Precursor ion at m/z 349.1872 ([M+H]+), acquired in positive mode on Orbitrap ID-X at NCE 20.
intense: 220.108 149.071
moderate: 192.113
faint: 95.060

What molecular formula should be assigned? C17H24N4O4. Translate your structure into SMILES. C1C(C(=O)O)CCCN1C(=O)CN(C)C(=O)C1CC1c1cnn(C)c1.
